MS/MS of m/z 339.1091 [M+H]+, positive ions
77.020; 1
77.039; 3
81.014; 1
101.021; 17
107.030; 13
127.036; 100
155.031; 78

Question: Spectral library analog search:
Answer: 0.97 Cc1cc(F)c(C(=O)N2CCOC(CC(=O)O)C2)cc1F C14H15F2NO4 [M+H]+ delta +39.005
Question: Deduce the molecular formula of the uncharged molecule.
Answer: C15H16F2N4OS
Question: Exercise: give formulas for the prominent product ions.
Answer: 155.031 C8H5F2O+; 127.036 C7H5F2+
Question: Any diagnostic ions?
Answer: 77.039 = phenyl
Question: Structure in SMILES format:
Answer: c1(C)nsc(N2CCN(C(=O)c3cc(F)c(C)cc3F)CC2)n1
Question: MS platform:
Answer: Bruker timsTOF Pro 2
Question: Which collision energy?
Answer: 60 eV
Question: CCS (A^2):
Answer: 177.4
